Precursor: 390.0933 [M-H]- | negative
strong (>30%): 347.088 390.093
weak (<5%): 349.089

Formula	C18H18FN3O4S
Groups	sulfonamide; urea; benzene ring; aryl fluoride
Smiles	CC12CC(NC(=O)N1Cc1ccc(S(N)(=O)=O)cc1)c1cc(F)ccc1O2
Instrument	Bruker timsTOF Pro 2
Collision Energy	20 eV
Ccs	185.2
